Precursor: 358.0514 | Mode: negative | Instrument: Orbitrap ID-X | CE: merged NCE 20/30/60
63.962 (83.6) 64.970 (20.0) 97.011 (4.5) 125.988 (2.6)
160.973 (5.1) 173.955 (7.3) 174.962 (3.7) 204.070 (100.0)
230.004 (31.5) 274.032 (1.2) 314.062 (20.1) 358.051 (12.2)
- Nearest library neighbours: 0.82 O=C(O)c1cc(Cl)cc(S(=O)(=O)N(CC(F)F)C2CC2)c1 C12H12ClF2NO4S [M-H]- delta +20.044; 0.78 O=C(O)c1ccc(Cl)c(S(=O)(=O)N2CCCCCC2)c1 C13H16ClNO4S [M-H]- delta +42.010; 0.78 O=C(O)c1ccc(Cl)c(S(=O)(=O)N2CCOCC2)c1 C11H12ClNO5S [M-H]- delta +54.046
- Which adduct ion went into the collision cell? [M-H]-
- Which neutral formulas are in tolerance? C11H16F2NO8P (+1.4 ppm), C15H18ClNO5S (-2.1 ppm), C8H17F4N3O4S2 (-2.7 ppm); 62 CHNOPSFCl formulas within 5 ppm
- What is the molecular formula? C15H18ClNO5S
- Which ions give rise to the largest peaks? 314.062 C14H17ClNO3S-, 230.004 C9H9ClNO2S-, 204.070 C8H14NO3S-, 64.970 HO2S-, 63.962 O2S-
- So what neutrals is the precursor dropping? CO2 (carbon dioxide) to 314.062
- Candidate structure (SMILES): O=C(O)c1cc(Cl)cc(S(=O)(=O)N(CC2CCOC2)C2CC2)c1
